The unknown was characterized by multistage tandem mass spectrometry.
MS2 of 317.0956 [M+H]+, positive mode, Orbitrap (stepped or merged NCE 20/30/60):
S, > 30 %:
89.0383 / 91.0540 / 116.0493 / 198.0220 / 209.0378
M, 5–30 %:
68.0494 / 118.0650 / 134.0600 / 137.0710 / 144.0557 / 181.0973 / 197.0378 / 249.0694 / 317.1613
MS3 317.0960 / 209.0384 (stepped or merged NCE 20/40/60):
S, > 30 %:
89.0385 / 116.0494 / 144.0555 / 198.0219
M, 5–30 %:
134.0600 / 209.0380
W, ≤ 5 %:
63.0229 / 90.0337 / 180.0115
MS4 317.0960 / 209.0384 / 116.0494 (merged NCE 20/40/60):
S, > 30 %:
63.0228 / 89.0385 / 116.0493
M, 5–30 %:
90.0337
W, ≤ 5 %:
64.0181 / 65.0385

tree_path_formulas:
C16H17N2O3S+, minus C7H8O gives C9H9N2O2S+, minus CH3NO2S gives C8H6N+
formula: C16H16N2O3S
smiles: Cc1cccc(S(=O)(=O)N2CC3C4C=CC(O4)C3C2)c1C#N
